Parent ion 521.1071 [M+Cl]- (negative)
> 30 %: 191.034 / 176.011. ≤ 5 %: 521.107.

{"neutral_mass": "486.1373", "formula": "C21H26O13", "class": "Phenylpropanoids and polyketides > Coumarins and derivatives", "np_class": "Shikimates and Phenylpropanoids / Coumarins / Simple coumarins", "name": "Fabiatrin", "smiles": "COc1cc2ccc(=O)oc2cc1OC1OC(COC2OCC(O)C(O)C2O)C(O)C(O)C1O", "main_family": "Asteraceae", "instrument": "Orbitrap ID-X", "collision_energy": "merged NCE 20/30/60"}
